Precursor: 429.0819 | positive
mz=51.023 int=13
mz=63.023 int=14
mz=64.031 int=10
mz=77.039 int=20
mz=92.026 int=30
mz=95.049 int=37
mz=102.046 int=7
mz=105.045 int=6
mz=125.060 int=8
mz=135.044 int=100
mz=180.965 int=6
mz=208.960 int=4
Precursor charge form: [M+H]+
Elemental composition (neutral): C21H21BrN2O3
Major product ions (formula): 135.044 C8H7O2+, 95.049 C6H7O+, 92.026 C6H4O+
How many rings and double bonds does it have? 12
What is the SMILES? COc1ccc(C(=O)N2CCN(C(=O)C=Cc3ccc(Br)cc3)CC2)cc1
MS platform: Orbitrap ID-X, MSn scans merged into one pseudo-MS2
Collision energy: stepped or merged NCE 15/20/40/60
